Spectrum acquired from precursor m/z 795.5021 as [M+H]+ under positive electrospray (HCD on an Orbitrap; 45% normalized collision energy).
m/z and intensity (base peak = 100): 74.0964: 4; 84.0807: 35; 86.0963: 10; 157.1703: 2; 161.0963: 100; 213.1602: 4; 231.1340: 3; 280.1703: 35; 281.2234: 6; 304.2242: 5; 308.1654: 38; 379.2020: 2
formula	C43H66N6O8
smiles	CCN(CC)CCCCC(NC(=O)C(CC(C)C)NC(=O)C(C)NC(=O)C(Cc1ccccc1)NC(=O)c1ccc(C(C)(C)C)cc1)C(=O)NC(CO)C(=O)OC
